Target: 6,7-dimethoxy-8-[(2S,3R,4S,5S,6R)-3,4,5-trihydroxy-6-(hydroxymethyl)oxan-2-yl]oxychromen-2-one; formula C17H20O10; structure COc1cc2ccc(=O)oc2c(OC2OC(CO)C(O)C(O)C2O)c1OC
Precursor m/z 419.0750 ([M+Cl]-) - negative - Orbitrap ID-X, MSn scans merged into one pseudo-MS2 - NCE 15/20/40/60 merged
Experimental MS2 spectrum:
190.9983 (100), 206.0215 (78, C10H6O5-), 163.0036 (39), 221.0447 (34, C11H9O5-), 91.0189 (8), 95.0138 (4, C5H3O2-)
